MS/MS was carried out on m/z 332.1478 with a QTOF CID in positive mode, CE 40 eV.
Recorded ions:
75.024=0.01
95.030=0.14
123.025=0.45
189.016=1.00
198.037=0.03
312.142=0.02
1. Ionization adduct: [M+H]+
2. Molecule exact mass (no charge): 331.1395
3. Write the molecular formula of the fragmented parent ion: C16H21F3NO3+
4. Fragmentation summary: 189.016 C8H4F3O2+
5. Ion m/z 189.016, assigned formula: C8H4F3O2+
6. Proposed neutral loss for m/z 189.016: C8H17NO
7. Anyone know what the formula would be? C16H20F3NO3
8. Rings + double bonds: 6
9. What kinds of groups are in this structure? amide, alcohol, benzene ring, pyrrolidine, trifluoromethyl
10. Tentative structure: CCCC1(CO)CCN(C(=O)c2ccccc2OC(F)(F)F)C1
